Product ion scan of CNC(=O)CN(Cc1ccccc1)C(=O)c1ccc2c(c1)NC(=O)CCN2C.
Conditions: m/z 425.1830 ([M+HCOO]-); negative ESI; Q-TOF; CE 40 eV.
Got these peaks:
# m/z (Th);intensity;Annotation
306.1244;100;C18H16N3O2-
175.0876;50;C10H11N2O-
112.0273;47;
230.0936;31;C12H12N3O2-
348.1343;28;C20H18N3O3-
231.1008;21;
379.1773;18;C21H23N4O3-
232.1091;13;C12H14N3O2-
203.0823;12;C11H11N2O2-
288.1158;11;C18H14N3O-
257.0816;9;
295.1463;7;C18H19N2O2-
CCS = 205.0
